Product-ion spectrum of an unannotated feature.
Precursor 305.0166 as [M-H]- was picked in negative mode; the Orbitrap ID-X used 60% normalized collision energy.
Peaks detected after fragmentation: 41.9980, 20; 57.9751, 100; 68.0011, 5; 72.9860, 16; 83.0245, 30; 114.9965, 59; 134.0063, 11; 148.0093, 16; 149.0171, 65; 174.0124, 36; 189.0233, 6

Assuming [M-H]-, what neutral mass results? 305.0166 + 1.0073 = 306.0239 Da.
Candidates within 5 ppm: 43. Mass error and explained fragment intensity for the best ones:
C9H8F2N4O4S +1.5 ppm, 100%
C6H13Cl2FN6OS +2.0 ppm, 100%
C12H10N4O2S2 -2.1 ppm, 100%
Equal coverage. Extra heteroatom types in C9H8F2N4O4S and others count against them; C12H10N4O2S2 stands (-2.1 ppm, RDBE 10).
The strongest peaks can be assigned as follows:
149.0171 C7H5N2S-, loss of C5H4N2O2S
148.0093 C7H4N2S-, loss of C5H5N2O2S
114.9965 C3H3N2OS-, loss of C9H6N2OS
83.0245 C3H3N2O-, loss of C9H6N2OS2
72.9860 CHN2S-, loss of C11H8N2O2S
57.9751 CNS-, loss of C11H9N3O2S
41.9980 CNO-, loss of C11H9N3OS2; cyanate
Bond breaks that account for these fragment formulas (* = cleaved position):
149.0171 *Nc1nc2ccccc2s1
148.0093 *Nc1nc2ccccc2s1
114.9965 *Sc1nnc(C)o1
83.0245 *c1nnc(C)o1
Assigned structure n1nc(SCC(=O)Nc2nc3ccccc3s2)oc1C; molecular formula C12H10N4O2S2.
